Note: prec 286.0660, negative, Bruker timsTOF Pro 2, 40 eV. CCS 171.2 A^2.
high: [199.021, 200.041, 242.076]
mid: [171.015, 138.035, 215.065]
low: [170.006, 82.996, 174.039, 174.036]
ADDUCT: [M-H]-
NEUTRAL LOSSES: CO2 (carbon dioxide) to 242.076
FORMULA: C14H13N3O2S
GROUPS: carboxylic acid; pyridine; thiophene; pyrazole
SMILES: C(=O)(O)c1cc(-c2cccs2)nc2c1cnn2C(C)C
